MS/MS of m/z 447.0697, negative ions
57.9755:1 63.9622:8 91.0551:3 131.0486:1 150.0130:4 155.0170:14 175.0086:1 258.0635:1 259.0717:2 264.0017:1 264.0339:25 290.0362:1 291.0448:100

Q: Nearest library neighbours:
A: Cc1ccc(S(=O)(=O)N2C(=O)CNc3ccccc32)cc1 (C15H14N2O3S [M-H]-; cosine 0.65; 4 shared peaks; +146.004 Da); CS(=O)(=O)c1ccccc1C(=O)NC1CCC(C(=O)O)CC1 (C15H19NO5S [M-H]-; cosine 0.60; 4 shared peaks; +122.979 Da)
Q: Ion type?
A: [M-H]-
Q: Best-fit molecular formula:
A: C21H16N6O2S2
Q: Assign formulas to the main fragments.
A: 155.0170 C7H7O2S-; 150.0130 C6H4N3S-; 91.0551 C7H7-; 63.9622 O2S-
Q: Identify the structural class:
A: Benzenoids > Benzene and substituted derivatives > Toluenes
Q: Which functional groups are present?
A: aniline nitrogen, sulfonamide, benzene ring
Q: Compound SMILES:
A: Cc1ccc(S(=O)(=O)Nc2nc3ccccc3nc2Nc2ccc3nsnc3c2)cc1
Q: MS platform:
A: Orbitrap ID-X
Q: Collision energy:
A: 60% (normalized)
